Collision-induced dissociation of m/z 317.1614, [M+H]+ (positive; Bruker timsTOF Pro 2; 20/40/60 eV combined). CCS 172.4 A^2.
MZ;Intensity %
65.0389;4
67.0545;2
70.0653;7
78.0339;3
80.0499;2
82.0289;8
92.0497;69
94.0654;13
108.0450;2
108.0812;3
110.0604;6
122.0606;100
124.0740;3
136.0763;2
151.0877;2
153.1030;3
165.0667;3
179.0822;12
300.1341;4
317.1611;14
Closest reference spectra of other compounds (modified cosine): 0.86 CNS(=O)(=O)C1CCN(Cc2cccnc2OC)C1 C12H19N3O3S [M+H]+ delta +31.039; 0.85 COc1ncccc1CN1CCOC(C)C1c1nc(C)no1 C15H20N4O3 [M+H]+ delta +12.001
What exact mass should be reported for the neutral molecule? 316.1535
Possible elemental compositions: C11H23F3N4OS (-1.1 ppm), C16H20N4O3 (+1.8 ppm), C14H22F2N4S (+2.5 ppm), C11H21ClN8O (+4.6 ppm), C13H26F2O4S (+6.8 ppm); 36 CHNOPSFCl formulas within 10 ppm
What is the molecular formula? C16H20N4O3
Deduce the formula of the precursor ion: C16H21N4O3+
Peak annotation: 122.0606 C7H8NO+; 94.0654 C6H8N+; 92.0497 C6H6N+
Chemical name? N-[(2-methoxypyridin-3-yl)methyl]-2-(3-methyl-1,2-oxazol-5-yl)pyrrolidine-1-carboxamide
Canonical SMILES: C1(c2cc(C)no2)CCCN1C(=O)NCc1cccnc1OC
